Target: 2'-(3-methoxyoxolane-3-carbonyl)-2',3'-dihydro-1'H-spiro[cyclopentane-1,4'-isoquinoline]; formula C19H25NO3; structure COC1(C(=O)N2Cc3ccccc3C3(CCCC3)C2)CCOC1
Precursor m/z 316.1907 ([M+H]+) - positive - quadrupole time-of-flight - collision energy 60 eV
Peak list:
[
  peak(77.039, 4) C6H5+
  peak(91.055, 28) C7H7+
  peak(101.059, 4) C5H9O2+
  peak(105.070, 16) C8H9+
  peak(115.054, 25) C9H7+
  peak(117.070, 32) C9H9+
  peak(127.055, 21) C10H7+
  peak(128.063, 52) C10H8+
  peak(129.070, 100) C10H9+
  peak(141.070, 20) C11H9+
  peak(143.085, 12) C11H11+
  peak(186.128, 6) C13H16N+
]
Collision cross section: 170.3
